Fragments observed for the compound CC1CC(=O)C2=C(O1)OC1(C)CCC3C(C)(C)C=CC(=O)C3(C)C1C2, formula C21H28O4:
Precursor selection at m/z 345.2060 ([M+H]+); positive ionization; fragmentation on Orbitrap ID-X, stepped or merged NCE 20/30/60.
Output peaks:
"Product m/z","relative abundance","Ion"
"105.0697","9","C8H9+"
"119.0855","11","C9H11+"
"141.0548","10","C7H9O3+"
"145.1013","9","C11H13+"
"187.1484","29","C14H19+"
"205.1590","38","C14H21O+"
"217.1591","29","C15H21O+"
"345.2061","100","C21H29O4+"
